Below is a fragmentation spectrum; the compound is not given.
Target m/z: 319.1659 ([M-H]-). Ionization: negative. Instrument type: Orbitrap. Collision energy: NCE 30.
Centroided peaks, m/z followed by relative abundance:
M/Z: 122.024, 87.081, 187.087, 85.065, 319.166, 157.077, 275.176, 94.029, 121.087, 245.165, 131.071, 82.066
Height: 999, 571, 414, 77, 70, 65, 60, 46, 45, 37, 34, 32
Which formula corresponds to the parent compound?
C17H24N2O4
What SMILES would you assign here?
CC(C)CCOC1CCN(C(=O)c2ccc(C(=O)O)cn2)CC1
